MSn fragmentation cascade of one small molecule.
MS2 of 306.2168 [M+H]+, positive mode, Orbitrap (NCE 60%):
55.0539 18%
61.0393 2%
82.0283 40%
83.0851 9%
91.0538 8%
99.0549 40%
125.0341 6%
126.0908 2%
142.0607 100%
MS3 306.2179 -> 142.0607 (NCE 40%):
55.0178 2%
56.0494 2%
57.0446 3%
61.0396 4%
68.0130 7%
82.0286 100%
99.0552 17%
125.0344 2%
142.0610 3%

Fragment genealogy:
C17H28N3O2+ -(C12H20)-> C5H8N3O2+
What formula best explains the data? C17H27N3O2. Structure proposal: CNc1cc(=O)n(C2CCCCC2)c(=O)n1C1CCCCC1.
